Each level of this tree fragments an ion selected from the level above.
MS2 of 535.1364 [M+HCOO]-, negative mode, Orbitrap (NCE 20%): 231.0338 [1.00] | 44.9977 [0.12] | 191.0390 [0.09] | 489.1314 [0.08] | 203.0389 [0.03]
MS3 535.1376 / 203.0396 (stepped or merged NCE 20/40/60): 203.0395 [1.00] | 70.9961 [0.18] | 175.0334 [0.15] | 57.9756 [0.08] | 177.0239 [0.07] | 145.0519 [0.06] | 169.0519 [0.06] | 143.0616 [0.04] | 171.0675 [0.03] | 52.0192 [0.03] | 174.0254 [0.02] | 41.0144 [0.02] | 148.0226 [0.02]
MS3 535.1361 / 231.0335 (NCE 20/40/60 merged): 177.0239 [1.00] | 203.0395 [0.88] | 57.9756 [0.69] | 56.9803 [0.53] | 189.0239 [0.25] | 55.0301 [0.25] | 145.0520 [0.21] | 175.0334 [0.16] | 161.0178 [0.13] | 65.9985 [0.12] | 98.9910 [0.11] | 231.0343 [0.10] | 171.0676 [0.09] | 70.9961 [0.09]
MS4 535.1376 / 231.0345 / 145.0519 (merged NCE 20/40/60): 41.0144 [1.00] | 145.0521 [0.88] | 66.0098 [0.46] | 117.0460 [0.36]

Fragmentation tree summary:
C26H21F2N6O3S-, minus C17H14F2N2O3 gives C9H7N4S-
C26H21F2N6O3S-, minus C16H14F2N2O2 gives C10H7N4OS-, minus C3H2OS gives C7H5N4-
Suggest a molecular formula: C25H20F2N6OS
Please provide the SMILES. Cn1c(SCC(=O)N2N=C(c3ccc(F)cc3)CC2c2ccc(F)cc2)nnc1-c1ccncc1
